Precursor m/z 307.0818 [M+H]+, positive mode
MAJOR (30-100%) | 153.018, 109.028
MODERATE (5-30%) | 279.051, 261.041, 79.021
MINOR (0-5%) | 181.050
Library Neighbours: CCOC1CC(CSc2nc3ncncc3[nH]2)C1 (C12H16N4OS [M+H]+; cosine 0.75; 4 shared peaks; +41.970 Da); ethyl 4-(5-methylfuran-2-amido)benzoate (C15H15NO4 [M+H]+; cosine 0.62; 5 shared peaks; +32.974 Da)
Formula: C15H14O7
Smiles: CCOC(=O)c1ccc(CC(=O)c2ccc(O)c(O)c2O)o1
Instrument: Orbitrap ID-X
Collision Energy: 20% (normalized)
